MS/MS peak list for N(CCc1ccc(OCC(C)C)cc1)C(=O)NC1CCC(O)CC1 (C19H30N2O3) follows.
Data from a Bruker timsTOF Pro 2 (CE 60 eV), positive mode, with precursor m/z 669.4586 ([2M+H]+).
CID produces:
strong (>30%): 121.0653 177.1283
medium (5-30%): 194.1541
weak (<5%): 81.0699 335.2319
